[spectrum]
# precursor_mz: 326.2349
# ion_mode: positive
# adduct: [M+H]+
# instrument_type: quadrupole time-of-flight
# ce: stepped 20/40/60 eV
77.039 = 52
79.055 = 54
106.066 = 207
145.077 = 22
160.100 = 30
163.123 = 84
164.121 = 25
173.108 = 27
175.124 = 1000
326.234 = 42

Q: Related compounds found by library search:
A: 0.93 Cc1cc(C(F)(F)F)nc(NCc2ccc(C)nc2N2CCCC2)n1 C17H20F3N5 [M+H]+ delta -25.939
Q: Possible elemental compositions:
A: C19H27N5 (+3.0 ppm), C15H32FNO5 (+3.6 ppm), C11H31N7O2S (+5.0 ppm), C13H32ClN5O2 (+9.7 ppm); 12 CHNOPSFCl formulas within 10 ppm
Q: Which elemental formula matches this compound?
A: C19H27N5
Q: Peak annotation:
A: 175.124 C11H15N2+; 163.123 C10H15N2+; 106.066 C7H8N+
Q: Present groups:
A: pyridine, pyrrolidine, pyrimidine
Q: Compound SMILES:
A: Cc1ccc(CNc2nccc(C(C)(C)C)n2)c(N2CCCC2)n1
